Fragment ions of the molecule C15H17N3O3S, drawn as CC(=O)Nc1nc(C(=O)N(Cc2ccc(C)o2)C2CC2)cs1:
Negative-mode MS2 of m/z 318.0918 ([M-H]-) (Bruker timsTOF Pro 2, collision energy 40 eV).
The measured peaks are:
strong (>30%): 70.9840 83.0255 125.9892 134.0617 139.0334 140.0040 141.0132 154.0207
medium (5-30%): 96.9860 99.0024 221.0402 224.0498
